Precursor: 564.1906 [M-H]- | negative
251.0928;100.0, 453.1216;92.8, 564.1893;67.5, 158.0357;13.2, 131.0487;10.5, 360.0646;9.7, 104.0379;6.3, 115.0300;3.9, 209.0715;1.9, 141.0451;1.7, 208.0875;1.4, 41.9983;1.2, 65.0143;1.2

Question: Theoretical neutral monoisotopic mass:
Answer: 565.1993
Question: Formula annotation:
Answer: C31H28ClN7O2
Question: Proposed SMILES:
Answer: CN(C)CC=CC(=O)Nc1cccc(C(=O)Nc2cccc(Nc3ncc(Cl)c(-c4c[nH]c5ccccc45)n3)c2)c1
Question: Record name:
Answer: THZ2
Question: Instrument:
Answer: Orbitrap ID-X, MSn scans merged into one pseudo-MS2
Question: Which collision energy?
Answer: stepped or merged NCE 20/40/45/60
